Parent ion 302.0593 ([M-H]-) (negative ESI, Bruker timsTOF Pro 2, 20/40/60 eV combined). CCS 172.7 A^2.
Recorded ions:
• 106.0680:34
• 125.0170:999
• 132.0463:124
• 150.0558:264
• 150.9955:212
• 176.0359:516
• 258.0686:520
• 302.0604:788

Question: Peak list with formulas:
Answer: 258.0686 C15H13ClNO-; 176.0359 C9H6NO3-; 150.9955 C8H4ClO-; 150.0558 C8H8NO2-; 125.0170 C7H6Cl-
Question: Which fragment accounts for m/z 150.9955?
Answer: C8H4ClO-
Question: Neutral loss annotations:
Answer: CO2 (carbon dioxide) to 258.0686
Question: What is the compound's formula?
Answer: C16H14ClNO3
Question: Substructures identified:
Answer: carboxylic acid; amide; benzene ring; aryl chloride
Question: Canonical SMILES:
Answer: Cc1ccc(C(=O)O)cc1NC(=O)Cc1cccc(Cl)c1
